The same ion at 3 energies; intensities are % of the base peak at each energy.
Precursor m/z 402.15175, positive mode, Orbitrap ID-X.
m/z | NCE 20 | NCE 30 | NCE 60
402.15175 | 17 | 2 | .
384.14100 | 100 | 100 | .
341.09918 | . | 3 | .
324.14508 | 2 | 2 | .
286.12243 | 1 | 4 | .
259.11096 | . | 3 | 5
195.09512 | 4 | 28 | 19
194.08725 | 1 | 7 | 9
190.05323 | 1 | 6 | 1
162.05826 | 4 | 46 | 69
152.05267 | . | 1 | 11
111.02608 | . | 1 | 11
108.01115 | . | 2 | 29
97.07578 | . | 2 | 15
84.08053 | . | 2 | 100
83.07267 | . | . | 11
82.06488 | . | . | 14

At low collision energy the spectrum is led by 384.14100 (C17H26N3O3S2+); at high energy, 84.08053 (C5H10N+) takes over.
Adduct: [M+H]+
Fragments: 384.14100 C17H26N3O3S2+; 195.09512 C10H15N2S+; 162.05826 C6H12NO2S+; 152.05267 C8H10NS+; 111.02608 C6H7S+; 108.01115 C2H6NO2S+; 97.07578 C5H9N2+; 84.08053 C5H10N+
Formula: C17H27N3O4S2
Smiles: CS(=O)(=O)N1CCC(C(=O)N2CCN(CC(O)c3cccs3)CC2)CC1
